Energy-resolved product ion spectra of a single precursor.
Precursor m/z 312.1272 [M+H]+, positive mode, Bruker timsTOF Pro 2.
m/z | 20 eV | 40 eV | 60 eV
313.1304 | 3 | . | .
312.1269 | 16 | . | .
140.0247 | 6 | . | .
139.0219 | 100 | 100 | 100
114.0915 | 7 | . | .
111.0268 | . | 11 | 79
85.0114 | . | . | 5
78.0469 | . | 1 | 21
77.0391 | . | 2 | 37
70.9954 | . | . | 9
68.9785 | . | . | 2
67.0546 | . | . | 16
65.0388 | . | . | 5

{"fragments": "139.0219 C7H7OS+; 111.0268 C6H7S+; 67.0546 C5H7+", "formula": "C15H21NO4S", "smiles": "c1(C(=O)N(CCC(=O)O)CC2CCCO2)cc(C)sc1C", "name": "3-[1-(2,5-dimethylthiophen-3-yl)-N-[(oxolan-2-yl)methyl]formamido]propanoic acid"}
